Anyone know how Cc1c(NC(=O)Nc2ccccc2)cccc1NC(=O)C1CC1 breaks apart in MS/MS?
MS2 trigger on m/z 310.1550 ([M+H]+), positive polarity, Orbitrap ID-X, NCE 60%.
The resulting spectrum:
94.0653 999
149.0714 328
123.0920 266
69.0335 230
106.0653 110
95.0493 93
147.0558 58
175.0509 46
